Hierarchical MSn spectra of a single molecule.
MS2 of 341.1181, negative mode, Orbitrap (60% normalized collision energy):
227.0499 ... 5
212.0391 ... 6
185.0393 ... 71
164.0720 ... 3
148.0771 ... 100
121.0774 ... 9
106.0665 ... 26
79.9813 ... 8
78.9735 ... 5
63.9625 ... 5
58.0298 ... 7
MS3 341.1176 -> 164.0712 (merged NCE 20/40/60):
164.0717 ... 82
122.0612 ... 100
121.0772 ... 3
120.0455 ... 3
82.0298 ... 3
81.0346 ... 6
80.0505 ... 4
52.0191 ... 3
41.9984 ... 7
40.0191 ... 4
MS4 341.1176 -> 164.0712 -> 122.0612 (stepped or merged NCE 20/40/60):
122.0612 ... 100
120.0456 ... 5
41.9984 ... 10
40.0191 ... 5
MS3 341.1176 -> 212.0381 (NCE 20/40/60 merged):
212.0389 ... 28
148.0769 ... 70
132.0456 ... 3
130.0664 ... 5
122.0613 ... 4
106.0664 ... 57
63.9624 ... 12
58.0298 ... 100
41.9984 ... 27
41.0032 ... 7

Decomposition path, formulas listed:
C15H21N2O5S- -(C6H11NO2)-> C9H10NO3S-
ADDUCT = [M-H]-
FORMULA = C15H22N2O5S
SMILES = CC(=O)Nc1cc(S(=O)(=O)NC(CC(C)C)C(=O)O)ccc1C
